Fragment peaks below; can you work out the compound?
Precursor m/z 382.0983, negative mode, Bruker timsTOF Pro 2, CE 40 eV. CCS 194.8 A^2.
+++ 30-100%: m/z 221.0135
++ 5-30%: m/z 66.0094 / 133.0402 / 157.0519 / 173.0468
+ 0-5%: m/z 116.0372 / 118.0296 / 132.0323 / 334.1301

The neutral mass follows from [M-H]- as 382.0983 + 1.0073 = 383.1056 Da.
Formula: C18H17N5O3S, +1.0 ppm, RDBE 13 (one of 139 candidates at 10 ppm).
Breaking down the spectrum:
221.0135 C8H5N4O2S-, loss of C10H11NO
157.0519 C8H5N4-, loss of C10H11NO3S
66.0094 C2N3-, loss of C16H16N2O3S
Final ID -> CC(CNC(=O)c1nc2n(n1)-c1ccccc1S(=O)(=O)N2)c1ccccc1 | C18H17N5O3S
